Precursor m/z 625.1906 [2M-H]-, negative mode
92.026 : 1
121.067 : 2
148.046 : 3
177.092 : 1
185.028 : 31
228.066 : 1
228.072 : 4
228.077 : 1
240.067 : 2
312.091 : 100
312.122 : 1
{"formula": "C14H19NO5S", "smiles": "CCOc1cccc(S(=O)(=O)N(CC)C2(C(=O)O)CC2)c1", "instrument": "Bruker timsTOF Pro 2", "collision_energy": "stepped 20/40/60 eV", "ccs": "230.7"}
